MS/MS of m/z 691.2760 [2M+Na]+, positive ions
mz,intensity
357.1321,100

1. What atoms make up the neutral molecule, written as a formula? C19H18N4O2
2. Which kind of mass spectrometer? Bruker timsTOF Pro 2
3. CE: 40 eV
4. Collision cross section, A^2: 254.6
